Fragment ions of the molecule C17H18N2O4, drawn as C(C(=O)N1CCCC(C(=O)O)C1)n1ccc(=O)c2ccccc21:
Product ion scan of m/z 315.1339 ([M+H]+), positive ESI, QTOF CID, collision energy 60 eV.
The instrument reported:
strong (>30%): 82.067 [C5H8N+] 84.082 [C5H10N+] 99.045 [C5H7O2+] 110.061 [C6H8NO+] 130.066 [C9H8N+] 142.087 [C7H12NO2+] 158.061 [C10H8NO+] 159.068 [C10H9NO+]
medium (5-30%): 80.051 [C5H6N+] 81.034 [C5H5O+] 96.082 [C6H10N+] 100.077 [C5H10NO+] 103.055 112.077 [C6H10NO+] 114.092 [C6H12NO+] 128.071 [C6H10NO2+] 131.051 132.045 [C8H6NO+] 146.060 [C9H8NO+] 186.055 [C11H8NO2+]
CCS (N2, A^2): 171.1
